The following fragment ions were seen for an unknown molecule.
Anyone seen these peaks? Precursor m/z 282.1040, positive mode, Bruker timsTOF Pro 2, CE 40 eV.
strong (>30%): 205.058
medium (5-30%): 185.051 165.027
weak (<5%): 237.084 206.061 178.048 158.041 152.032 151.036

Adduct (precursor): [M+H]+
Which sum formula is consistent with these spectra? C13H13F2N3O2
2D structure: COC1CC(C(N)=O)N(c2c(F)cc(C#N)cc2F)C1
